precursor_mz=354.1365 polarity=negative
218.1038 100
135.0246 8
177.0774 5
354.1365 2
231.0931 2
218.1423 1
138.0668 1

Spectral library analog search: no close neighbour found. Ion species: [M-H]-. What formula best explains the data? C18H18FN5O2. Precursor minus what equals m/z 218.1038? C8H5FO. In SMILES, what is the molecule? Cc1cc(NC(=O)Cc2ccc(F)cc2)n(-c2nc(=O)c(C)c(C)[nH]2)n1. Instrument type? Orbitrap ID-X. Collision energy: NCE 30.
